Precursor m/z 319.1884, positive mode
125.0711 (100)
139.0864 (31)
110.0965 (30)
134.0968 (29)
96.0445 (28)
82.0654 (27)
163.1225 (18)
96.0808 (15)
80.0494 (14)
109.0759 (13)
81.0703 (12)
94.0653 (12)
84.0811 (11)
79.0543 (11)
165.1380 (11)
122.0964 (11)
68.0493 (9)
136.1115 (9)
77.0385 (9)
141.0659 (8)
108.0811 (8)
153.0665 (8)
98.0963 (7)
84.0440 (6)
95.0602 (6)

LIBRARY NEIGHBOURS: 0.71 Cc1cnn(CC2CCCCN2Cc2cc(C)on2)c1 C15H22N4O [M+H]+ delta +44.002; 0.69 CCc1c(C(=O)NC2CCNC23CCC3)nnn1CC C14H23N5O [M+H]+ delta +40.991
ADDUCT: [M+H]+
CANDIDATE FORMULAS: C12H23FN6O3 (-1.4 ppm), C15H22N6O2 (+2.2 ppm), C19H26O4 (-6.2 ppm), C10H22F4N6O (+6.3 ppm), C15H24F6 (+9.1 ppm); 26 CHNOPSFCl formulas within 10 ppm
FORMULA: C15H22N6O2
PRECURSOR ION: C15H23N6O2+
DIAGNOSTIC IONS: 84.0811 = tetrahydropyridinium (piperidine type)
SMILES: Cn1c(CN2CCCCC2Cn2cncn2)cc(=O)n(C)c1=O
INSTRUMENT: Bruker timsTOF Pro 2
COLLISION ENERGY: 60 eV
CCS: 170.5
